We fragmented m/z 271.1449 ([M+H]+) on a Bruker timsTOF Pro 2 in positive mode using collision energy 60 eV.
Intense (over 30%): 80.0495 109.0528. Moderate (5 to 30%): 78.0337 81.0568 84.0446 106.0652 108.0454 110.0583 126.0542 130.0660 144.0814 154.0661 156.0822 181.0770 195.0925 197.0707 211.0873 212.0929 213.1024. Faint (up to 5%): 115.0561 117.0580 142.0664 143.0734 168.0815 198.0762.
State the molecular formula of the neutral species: C16H18N2O2
Assigned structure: CCCc1ccccc1NC(=O)c1ccn(C)c(=O)c1
